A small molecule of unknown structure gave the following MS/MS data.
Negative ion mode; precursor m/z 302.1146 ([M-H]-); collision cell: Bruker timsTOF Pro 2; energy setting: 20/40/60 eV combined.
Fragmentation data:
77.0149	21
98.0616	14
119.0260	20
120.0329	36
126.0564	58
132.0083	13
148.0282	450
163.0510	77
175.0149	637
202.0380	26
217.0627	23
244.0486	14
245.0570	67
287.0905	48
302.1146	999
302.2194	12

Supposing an [M-H]- ion, M works out to 302.1146 + 1.0073 = 303.1219 Da.
Within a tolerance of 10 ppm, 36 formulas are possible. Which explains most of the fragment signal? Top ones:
C15H17N3O4 -0.1 ppm, 100%
C11H21F3NO3P +2.5 ppm, 95%
C10H18ClN7O2 +2.7 ppm, 100%
C11H13N9O2 +8.8 ppm, 96%
Parsimony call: C15H17N3O4 (-0.1 ppm, RDBE 9) beats C10H18ClN7O2, which covers the fragments equally but needs more heteroatom kinds.
Can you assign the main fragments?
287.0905 C14H13N3O4-, loss of a methyl radical (CH3)
245.0570 C12H9N2O4-, loss of C3H7N
175.0149 C8H3N2O3-, loss of C7H13NO
163.0510 C8H7N2O2-, loss of C7H9NO2
148.0282 C7H4N2O2-, loss of C8H12NO2
126.0564 C6H8NO2-, loss of C9H8N2O2
120.0329 C6H4N2O-, loss of C9H12NO3
Explained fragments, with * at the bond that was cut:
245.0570 *C(=O)CC(*)C(=O)Nc1ccc2c(c1)oc(=O)n2C
175.0149 *C(=O)Nc1ccc2c(c1)oc(=O)n2*
163.0510 *Nc1ccc2c(c1)oc(=O)n2C
148.0282 *Nc1ccc2c(c1)oc(=O)n2*
Hence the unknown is CCN1CC(C(=O)Nc2ccc3c(c2)oc(=O)n3C)CC1=O, corresponding to C15H17N3O4.
